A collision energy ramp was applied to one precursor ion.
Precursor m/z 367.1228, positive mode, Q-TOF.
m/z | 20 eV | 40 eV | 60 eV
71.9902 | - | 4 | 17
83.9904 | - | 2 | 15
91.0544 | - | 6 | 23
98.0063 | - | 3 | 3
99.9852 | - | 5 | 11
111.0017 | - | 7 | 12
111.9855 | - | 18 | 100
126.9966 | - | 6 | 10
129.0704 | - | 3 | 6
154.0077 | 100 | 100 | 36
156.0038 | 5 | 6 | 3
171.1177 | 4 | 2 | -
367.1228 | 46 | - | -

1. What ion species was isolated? [M+H]+
2. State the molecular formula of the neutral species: C19H18N4O2S
3. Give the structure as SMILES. O=C(NC1CC2CC1CC2c1ccccc1)c1nnc(-c2cscn2)o1
4. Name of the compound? rac-N-[(1R,2R,4R,5R)-5-phenylbicyclo[2.2.1]heptan-2-yl]-5-(1,3-thiazol-4-yl)-1,3,4-oxadiazole-2-carboxamide
